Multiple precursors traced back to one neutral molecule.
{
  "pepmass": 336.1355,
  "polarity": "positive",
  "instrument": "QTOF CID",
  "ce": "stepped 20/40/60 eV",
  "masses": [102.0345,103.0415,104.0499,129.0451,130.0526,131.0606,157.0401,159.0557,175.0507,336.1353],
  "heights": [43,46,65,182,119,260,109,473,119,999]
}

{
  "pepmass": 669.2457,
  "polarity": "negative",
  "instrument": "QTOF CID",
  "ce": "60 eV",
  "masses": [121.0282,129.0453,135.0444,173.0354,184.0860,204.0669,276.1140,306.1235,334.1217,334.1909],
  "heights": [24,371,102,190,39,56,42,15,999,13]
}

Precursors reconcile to 335.1282 from 336.1355 as [M+H]+; 335.1265 from 669.2457 as [2M-H]-.
- Empirical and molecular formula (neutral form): C19H17N3O3
- Fragmentation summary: from the [2M-H]- precursor, 334.1217 C19H16N3O3-; 276.1140 C17H14N3O-; 204.0669 C11H10NO3-; 135.0444 C8H7O2-; 129.0453 C8H5N2-
- Output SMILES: O=C(c1ccnc2ccncc12)N1CCOC(c2cccc(O)c2)C1
- Name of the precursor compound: 3-[4-(1,6-naphthyridine-4-carbonyl)morpholin-2-yl]phenol
